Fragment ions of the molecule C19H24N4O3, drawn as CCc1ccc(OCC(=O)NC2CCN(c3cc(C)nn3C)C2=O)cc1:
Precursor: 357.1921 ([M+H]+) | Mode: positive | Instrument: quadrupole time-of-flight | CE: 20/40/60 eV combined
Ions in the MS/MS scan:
#m/z  Abundance  ion
357.194  1000  C19H25N4O3+
124.088  373  C6H10N3+
193.109  355  C9H13N4O+
150.103  70  C8H12N3+
138.067  53  C6H8N3O+
178.098  39  C9H12N3O+
207.125  37  C10H15N4O+
236.128  27  C13H18NO3+
165.114  24  C8H13N4+
136.088  21  C7H10N3+
95.062  20  C5H7N2+
Collision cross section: 197.7
